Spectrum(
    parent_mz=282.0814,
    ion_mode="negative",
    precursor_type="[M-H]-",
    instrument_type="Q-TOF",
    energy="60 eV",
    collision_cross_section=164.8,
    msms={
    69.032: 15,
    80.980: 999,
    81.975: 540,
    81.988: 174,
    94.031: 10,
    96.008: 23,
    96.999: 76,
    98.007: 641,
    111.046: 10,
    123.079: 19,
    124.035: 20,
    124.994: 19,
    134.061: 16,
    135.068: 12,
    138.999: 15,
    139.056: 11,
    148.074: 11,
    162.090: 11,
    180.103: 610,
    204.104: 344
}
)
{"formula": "C13H17NO4S", "smiles": "CC(C)C1CCOC1C(=O)Nc1cc(C(=O)O)cs1"}
